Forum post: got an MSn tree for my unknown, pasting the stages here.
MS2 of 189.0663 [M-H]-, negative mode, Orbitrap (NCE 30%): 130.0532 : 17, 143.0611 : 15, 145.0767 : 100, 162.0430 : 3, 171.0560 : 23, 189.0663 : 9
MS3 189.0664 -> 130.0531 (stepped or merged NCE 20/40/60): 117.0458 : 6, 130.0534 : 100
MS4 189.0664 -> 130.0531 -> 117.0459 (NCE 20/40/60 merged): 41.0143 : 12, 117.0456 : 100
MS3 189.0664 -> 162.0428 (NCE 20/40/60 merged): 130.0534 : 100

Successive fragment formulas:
C10H9N2O2- -(C2H3O2)-> C8H6N2- -(CH)-> C7H5N2-
C10H9N2O2- -(C2H3)-> C8H6N2O2-
Which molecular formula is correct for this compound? C10H10N2O2
Suggested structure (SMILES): c1ccc2nc(CCC(=O)O)[nH]c2c1
What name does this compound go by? Procodazole
